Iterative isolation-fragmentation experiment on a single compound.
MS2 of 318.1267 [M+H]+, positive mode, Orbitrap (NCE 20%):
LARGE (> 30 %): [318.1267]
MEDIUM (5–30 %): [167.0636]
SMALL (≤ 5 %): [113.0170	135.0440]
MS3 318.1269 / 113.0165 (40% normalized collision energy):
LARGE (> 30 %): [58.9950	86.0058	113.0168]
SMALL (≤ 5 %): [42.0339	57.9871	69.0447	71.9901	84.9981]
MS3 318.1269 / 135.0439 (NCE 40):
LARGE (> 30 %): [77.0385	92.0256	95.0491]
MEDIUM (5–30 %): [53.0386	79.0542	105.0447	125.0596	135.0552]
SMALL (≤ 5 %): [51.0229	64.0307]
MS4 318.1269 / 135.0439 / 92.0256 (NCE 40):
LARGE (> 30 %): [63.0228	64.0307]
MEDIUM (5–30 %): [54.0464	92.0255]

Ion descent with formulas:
C16H20N3O2S+, minus C12H15NO2 gives C4H5N2S+
C16H20N3O2S+, minus C8H13N3S gives C8H7O2+, minus C2H3O gives C6H4O+
- Composition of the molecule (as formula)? C16H19N3O2S
- Can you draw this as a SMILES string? COc1cccc(C(=O)NCC2CCCN2c2nccs2)c1
